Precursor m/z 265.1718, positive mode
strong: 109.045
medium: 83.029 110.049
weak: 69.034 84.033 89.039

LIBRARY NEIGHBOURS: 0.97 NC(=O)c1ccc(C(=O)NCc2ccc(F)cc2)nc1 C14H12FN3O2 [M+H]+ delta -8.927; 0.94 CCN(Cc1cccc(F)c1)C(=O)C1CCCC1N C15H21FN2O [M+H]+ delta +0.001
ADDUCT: [M+H]+
CANDIDATE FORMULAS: C15H21FN2O (+2.8 ppm), C14H26ClFO (-4.2 ppm), C8H18F2N8 (+8.6 ppm), C12H25FN2OS (-10.0 ppm); 10 CHNOPSFCl formulas within 10 ppm
FORMULA: C15H21FN2O
FRAGMENTS: 109.045 C7H6F+, 89.039 C7H5+
DIAGNOSTIC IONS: 109.045 = fluorobenzyl
SMILES: NCCCC(=O)N(Cc1ccccc1F)C1CCC1
INSTRUMENT: Bruker timsTOF Pro 2
COLLISION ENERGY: 60 eV
CCS: 163.3
